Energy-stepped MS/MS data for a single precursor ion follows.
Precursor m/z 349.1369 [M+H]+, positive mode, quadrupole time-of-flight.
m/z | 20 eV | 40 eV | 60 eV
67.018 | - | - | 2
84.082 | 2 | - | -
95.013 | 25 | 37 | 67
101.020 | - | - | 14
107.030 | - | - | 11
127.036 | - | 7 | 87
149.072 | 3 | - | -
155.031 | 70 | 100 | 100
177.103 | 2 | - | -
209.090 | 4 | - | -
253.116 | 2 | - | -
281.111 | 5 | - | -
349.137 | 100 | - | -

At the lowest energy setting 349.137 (C18H19F2N2O3+) is the base peak; at the highest, 155.031 (C8H5F2O+) is.
Question: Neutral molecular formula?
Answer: C18H18F2N2O3
Question: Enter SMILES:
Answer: Cc1cc(C(=O)N2CCCN(C(=O)c3ccoc3)CC2)c(F)cc1F
